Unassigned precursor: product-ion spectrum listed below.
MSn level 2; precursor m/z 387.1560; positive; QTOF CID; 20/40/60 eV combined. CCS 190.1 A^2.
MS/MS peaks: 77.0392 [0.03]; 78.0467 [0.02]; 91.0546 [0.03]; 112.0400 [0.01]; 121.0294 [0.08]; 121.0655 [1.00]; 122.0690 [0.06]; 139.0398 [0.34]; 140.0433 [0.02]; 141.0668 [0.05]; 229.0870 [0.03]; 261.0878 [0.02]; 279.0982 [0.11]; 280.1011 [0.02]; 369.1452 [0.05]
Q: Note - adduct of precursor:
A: [M+H]+
Q: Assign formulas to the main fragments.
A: 279.0982 C13H15N2O5+, 139.0398 C7H7O3+, 121.0655 C8H9O+
Q: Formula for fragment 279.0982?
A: C13H15N2O5+
Q: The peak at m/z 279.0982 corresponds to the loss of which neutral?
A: C7H8O
Q: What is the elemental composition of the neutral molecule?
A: C20H22N2O6
Q: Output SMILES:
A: COc1ccc(CN2CC(C(=O)NCc3cc(C(=O)O)c(C)o3)CC2=O)cc1
